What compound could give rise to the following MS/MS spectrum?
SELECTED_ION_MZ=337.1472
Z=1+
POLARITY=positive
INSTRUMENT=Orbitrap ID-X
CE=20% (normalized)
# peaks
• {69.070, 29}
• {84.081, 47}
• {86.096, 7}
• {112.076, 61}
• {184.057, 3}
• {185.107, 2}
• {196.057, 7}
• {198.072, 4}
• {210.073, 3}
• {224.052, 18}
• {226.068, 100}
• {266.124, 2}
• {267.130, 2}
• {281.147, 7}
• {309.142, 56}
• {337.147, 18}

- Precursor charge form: [M+H]+
- Which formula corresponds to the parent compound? C16H18F2N4O2
- Inferred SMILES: Cc1c(C(=O)N2CCCCC2)nnn1-c1ccc(OC(F)F)cc1
